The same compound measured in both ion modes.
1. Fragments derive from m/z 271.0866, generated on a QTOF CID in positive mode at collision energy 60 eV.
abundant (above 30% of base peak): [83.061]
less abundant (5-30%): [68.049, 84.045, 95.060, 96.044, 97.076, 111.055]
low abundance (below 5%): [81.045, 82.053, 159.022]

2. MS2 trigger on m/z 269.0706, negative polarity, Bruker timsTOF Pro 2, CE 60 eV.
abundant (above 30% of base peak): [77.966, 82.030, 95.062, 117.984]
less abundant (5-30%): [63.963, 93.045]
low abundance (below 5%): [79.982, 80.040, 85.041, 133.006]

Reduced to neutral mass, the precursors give 270.0793 from 271.0866 as [M+H]+, 270.0779 from 269.0706 as [M-H]-.
{"formula": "C10H14N4O3S", "fragments": "from the [M+H]+ precursor, 97.076 C5H9N2+; 96.044 C5H6NO+; 95.060 C5H7N2+; 84.045 C4H6NO+; 83.061 C4H7N2+", "smiles": "S(=O)(=O)(NCc1ocnc1C)c1cn(C)nc1C"}
